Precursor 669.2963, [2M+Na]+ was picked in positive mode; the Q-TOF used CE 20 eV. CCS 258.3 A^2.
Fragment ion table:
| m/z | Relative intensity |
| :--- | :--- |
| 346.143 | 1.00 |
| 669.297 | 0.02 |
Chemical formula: C17H22FNO4. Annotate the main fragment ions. 346.143 C17H22FNNaO4+. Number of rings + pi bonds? 7.
